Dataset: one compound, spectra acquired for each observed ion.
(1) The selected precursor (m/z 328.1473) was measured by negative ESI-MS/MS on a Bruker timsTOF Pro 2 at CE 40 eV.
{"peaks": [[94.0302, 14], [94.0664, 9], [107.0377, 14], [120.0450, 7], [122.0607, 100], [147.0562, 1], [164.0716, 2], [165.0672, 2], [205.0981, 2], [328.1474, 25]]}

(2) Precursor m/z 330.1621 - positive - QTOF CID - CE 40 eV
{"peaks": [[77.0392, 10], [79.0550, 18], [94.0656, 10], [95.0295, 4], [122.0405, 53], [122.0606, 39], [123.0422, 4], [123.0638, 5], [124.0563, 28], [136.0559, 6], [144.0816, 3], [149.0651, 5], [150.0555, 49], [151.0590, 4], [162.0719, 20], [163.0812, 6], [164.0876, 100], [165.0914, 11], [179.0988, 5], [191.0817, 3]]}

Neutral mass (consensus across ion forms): 329.1546 from 328.1473 as [M-H]-, 329.1548 from 330.1621 as [M+H]+
1. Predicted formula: C18H20FN3O2
2. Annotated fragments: from the [M+H]+ precursor, 164.0876 C10H11FN+, 150.0555 C8H8NO2+, 124.0563 C7H7FN+, 122.0606 C7H8NO+, 122.0405 C7H5FN+
3. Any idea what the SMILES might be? CCc1cc(C(=O)NC2CCN(c3ccccc3F)C2)cc(=O)[nH]1
